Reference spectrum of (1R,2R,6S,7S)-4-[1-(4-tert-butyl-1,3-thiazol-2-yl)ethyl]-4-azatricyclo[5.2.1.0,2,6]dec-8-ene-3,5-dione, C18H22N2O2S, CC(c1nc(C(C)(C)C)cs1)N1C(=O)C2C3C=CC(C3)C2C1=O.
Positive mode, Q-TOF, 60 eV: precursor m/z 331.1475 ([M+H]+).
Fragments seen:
112.0222 (6, C5H6NS+), 124.0397 (6, C6H6NO2+), 138.0380 (9, C7H8NS+), 142.0694 (3, C7H12NS+), 152.0536 (38, C8H10NS+), 153.0614 (68, C8H11NS+), 168.0848 (100, C9H14NS+)
Collision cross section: 175.4
